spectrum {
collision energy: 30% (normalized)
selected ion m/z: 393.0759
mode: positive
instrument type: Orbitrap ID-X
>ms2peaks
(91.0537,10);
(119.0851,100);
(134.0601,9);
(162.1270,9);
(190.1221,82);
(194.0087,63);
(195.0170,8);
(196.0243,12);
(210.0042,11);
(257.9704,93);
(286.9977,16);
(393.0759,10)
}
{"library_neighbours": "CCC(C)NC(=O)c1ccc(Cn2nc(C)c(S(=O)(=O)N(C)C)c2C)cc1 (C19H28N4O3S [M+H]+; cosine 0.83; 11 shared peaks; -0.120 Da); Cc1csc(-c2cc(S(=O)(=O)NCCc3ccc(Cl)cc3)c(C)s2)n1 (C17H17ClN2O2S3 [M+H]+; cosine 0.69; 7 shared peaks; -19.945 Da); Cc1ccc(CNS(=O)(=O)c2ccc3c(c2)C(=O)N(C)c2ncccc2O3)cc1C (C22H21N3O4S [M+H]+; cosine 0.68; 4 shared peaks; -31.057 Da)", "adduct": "[M+H]+", "formula": "C18H20N2O2S3", "fragments": "286.9977 C10H11N2O2S3+, 257.9704 C9H8NO2S3+, 196.0243 C9H10NS2+, 194.0087 C9H8NS2+, 119.0851 C9H11+", "class": "Benzene and substituted derivatives / Xylenes", "groups": "sulfonamide; benzene ring; thiophene; thiazole", "smiles": "Cc1ccc(C)c(CNS(=O)(=O)c2cc(-c3csc(C)n3)sc2C)c1", "name": "N-[(2,5-dimethylphenyl)methyl]-2-methyl-5-(2-methyl-1,3-thiazol-4-yl)thiophene-3-sulfonamide"}
